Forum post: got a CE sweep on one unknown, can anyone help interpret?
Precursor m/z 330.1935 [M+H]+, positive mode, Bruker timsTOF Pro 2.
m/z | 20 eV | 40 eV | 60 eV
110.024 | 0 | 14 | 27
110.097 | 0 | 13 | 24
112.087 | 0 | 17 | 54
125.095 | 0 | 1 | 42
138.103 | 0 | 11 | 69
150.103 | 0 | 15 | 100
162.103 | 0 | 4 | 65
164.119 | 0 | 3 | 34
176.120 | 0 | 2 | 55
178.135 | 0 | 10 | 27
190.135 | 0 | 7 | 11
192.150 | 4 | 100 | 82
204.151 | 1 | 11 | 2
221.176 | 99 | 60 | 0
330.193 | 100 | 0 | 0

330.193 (C17H24N5O2+) rules the low-energy spectrum, and 150.103 (C8H12N3+) rules the high-energy one.
FRAGMENTS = 221.176 C12H21N4+, 204.151 C12H18N3+, 192.150 C11H18N3+, 190.135 C11H16N3+, 178.135 C10H16N3+, 176.120 C10H14N3+, 164.119 C9H14N3+, 162.103 C9H12N3+
FORMULA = C17H23N5O2
SMILES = c1(CC(=O)N2CC(c3nc(C(C)C)n[nH]3)C(C3CC3)C2)ccon1
